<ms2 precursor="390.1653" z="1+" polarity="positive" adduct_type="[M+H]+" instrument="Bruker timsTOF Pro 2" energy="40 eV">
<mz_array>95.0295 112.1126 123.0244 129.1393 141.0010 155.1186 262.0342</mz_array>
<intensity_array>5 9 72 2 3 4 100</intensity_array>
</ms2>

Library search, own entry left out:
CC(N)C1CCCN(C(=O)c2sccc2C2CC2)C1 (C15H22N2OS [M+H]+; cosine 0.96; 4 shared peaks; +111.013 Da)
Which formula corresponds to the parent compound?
C20H24FN3O2S
Q: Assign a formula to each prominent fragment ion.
262.0342 C13H9FNO2S+, 155.1186 C8H15N2O+, 123.0244 C7H4FO+, 112.1126 C7H14N+, 95.0295 C6H4F+
Degree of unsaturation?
10
SMILES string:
C1CCC(CCNC(=O)c2sc(NC(=O)c3cccc(F)c3)cc2C)CN1
